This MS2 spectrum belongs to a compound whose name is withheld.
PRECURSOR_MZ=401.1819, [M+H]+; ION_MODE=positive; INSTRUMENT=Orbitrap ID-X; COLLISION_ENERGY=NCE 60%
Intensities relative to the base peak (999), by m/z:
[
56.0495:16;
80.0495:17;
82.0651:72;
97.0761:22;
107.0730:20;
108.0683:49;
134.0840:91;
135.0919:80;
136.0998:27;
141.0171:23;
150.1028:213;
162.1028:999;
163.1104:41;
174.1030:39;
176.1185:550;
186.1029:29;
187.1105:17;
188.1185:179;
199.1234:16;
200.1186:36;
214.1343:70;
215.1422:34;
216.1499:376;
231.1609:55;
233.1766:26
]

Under [M+H]+, neutral M equals 401.1819 - 1.0073 = 400.1746 Da.
Elemental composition C21H25FN4OS (+3.3 ppm, RDBE 11), picked from 51 formulas within 5 ppm.
Here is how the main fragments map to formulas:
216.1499 C13H18N3+, loss of C8H8FNOS
214.1343 C13H16N3+, loss of C8H10FNOS
188.1185 C11H14N3+, loss of C10H12FNOS
176.1185 C10H14N3+, loss of C11H12FNOS
162.1028 C9H12N3+, loss of C12H14FNOS
150.1028 C8H12N3+, loss of C13H14FNOS
135.0919 C8H11N2+, loss of C13H15FN2OS
134.0840 C8H10N2+, loss of C13H16FN2OS
82.0651 C5H8N+, loss of C16H18FN3OS
Fragments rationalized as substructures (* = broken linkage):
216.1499 *C1CCN(c2cc3c(nn2)CCCC3)CC1
214.1343 *C1CCN(c2cc3c(nn2)CCCC3)CC1
150.1028 *N(*)c1cc2c(nn1)CCCC2
135.0919 *c1cc2c(nn1)CCCC2
The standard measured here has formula C21H25FN4OS and structure O=C(CSc1ccc(F)cc1)NC1CCN(c2cc3c(nn2)CCCC3)CC1.
